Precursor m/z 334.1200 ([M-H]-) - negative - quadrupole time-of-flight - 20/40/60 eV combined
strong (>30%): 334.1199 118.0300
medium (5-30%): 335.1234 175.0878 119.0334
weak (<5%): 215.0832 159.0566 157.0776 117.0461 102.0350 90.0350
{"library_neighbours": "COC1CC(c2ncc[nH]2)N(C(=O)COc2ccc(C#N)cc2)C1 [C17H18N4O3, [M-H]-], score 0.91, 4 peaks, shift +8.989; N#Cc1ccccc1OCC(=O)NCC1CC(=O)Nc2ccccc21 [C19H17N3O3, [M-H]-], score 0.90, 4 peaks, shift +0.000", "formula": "C19H17N3O3", "smiles": "CC1(C)C(=O)Nc2ccccc2N1C(=O)COc1ccccc1C#N"}
